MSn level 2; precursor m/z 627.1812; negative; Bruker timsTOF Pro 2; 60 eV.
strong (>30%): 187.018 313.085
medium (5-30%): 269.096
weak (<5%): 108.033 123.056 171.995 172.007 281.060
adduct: [2M-H]-
neutral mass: 314.0936
formula: C13H18N2O5S
smiles: COc1cncc(S(=O)(=O)NC2CCCC(C(=O)O)C2)c1
name: 3-(5-methoxypyridine-3-sulfonamido)cyclohexane-1-carboxylic acid
